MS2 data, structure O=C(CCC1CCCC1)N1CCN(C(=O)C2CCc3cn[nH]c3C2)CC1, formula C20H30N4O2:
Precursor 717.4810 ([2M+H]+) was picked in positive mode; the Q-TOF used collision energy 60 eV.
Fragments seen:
79.053:4 87.091:22 107.084:2 121.077:26 146.061:28 149.073:3 174.054:7 211.181:100 235.155:96
CCS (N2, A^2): 265.9
